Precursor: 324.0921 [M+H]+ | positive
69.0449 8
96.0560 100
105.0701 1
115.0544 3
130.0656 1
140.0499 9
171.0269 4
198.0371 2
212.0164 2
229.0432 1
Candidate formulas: C16H13N5OS (+2.3 ppm), C8H17F3N3O5P (-3.0 ppm), C14H15FN3O3P (+4.1 ppm); 66 CHNOPSFCl formulas within 10 ppm
Suggest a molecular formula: C16H13N5OS
Identify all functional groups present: benzene ring, thiophene, pyrimidine
Identify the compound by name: 3-[(1-methyl-1H-1,2,4-triazol-5-yl)methyl]-6-phenyl-3H,4H-thieno[3,2-d]pyrimidin-4-one
Q: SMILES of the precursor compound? Cn1ncnc1Cn1cnc2cc(-c3ccccc3)sc2c1=O
Instrument: Bruker timsTOF Pro 2
Collision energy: 60 eV
CCS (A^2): 177.7
